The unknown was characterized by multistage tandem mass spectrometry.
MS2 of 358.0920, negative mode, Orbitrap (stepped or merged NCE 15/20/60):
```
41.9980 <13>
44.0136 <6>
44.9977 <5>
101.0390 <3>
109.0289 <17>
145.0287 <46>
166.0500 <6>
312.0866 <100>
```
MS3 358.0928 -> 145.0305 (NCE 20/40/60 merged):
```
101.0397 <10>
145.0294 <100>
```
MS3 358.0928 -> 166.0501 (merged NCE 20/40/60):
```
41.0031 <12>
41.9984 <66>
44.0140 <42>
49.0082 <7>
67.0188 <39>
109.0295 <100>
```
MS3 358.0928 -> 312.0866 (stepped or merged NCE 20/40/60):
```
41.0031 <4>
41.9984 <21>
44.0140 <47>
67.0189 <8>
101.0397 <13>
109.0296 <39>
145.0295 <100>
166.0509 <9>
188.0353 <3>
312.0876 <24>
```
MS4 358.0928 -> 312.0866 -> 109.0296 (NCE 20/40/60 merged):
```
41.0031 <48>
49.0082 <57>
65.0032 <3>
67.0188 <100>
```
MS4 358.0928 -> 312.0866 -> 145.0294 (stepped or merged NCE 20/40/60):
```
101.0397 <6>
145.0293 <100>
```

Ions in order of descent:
C18H16NO7- -(C9H11NO5)-> C9H5O2-
C18H16NO7- -(C10H8O4)-> C8H8NO3-
C18H16NO7- -(CH2O2)-> C17H14NO5- -(C11H9NO3)-> C6H5O2-
C18H16NO7- -(CH2O2)-> C17H14NO5- -(C8H9NO3)-> C9H5O2-
In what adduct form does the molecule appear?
[M+HCOO]-
What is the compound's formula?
C17H15NO5
Enter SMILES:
O=C(NCCC(O)c1ccco1)c1cc(=O)c2ccccc2o1
